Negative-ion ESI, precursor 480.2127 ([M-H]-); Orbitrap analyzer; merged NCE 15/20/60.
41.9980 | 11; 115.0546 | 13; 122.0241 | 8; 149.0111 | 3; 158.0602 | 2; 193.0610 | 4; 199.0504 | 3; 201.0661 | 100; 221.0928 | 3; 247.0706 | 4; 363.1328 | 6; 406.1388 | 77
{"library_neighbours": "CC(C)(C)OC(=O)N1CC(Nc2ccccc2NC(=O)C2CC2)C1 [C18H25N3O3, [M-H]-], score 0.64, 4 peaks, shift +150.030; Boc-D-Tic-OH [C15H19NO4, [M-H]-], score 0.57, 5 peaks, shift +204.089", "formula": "C26H31N3O6", "fragments": "406.1388 C22H20N3O5-, 201.0661 C11H9N2O2-, 115.0546 C9H7-", "class": "Amino acids, peptides, and analogues", "smiles": "C1c2ccccc2CC(C(=O)NC(C)C(=O)Nc2ccc3c(c2)OCCO3)N1C(=O)OC(C)(C)C"}
